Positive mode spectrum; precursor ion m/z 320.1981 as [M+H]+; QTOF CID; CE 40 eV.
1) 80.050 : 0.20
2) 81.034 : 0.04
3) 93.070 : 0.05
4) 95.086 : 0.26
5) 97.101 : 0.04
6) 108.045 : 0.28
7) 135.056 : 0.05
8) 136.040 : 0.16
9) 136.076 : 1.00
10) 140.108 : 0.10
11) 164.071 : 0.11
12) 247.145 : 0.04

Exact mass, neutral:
319.1896
Formulas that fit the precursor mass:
C17H25N3O3 (+3.9 ppm), C14H26F5NO (-8.2 ppm), C10H22FN9O2 (+8.7 ppm); 18 CHNOPSFCl formulas within 10 ppm
Neutral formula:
C17H25N3O3
Can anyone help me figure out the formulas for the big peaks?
136.076 C8H10NO+, 108.045 C6H6NO+, 95.086 C7H11+
Write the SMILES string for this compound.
CCOc1cccc(CC(=O)NCC2CCC(C(N)=O)CC2)n1
